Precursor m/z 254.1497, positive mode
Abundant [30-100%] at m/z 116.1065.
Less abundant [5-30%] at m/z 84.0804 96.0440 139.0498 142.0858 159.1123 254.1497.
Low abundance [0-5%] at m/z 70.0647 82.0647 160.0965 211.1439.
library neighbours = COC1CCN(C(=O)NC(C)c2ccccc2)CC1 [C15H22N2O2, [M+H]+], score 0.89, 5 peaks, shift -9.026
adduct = [M+H]+
formula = C12H19N3O3
fragments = 159.1123 C7H15N2O2+; 142.0858 C7H12NO2+; 139.0498 C6H7N2O2+; 116.1065 C6H14NO+; 96.0440 C5H6NO+; 84.0804 C5H10N+
diagnostic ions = 84.0804 = tetrahydropyridinium (piperidine type)
groups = methoxy; urea; piperidine
smiles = C(NC(=O)N1CCCC(OC)C1)c1ncoc1C
instrument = Orbitrap ID-X
collision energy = 20% (normalized)
